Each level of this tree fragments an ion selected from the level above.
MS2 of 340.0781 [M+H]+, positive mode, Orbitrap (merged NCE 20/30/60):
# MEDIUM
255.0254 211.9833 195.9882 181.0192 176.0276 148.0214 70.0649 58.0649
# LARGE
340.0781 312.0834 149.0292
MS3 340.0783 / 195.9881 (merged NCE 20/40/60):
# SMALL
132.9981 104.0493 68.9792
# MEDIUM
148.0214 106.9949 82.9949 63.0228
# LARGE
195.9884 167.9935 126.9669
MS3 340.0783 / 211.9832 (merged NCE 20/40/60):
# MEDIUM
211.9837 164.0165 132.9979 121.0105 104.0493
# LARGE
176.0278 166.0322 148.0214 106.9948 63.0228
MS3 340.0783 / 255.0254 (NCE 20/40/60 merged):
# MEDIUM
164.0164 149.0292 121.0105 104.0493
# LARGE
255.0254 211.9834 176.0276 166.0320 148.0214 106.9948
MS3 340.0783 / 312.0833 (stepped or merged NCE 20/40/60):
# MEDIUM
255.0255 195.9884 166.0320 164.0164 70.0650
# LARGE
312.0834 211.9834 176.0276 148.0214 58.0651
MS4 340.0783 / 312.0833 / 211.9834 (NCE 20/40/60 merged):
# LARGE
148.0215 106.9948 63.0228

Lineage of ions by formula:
C14H18N3O3S2+, minus C6H12N2O2 gives C8H6NOS2+
C14H18N3O3S2+, minus C6H12N2O gives C8H6NO2S2+
C14H18N3O3S2+, minus C4H7NO gives C10H11N2O2S2+
C14H18N3O3S2+, minus CO gives C13H18N3O2S2+, minus C5H12N2 gives C8H6NO2S2+
FORMULA	C14H17N3O3S2
SMILES	CCC1C(=O)NCCN1S(=O)(=O)c1ccc2nc(C)sc2c1
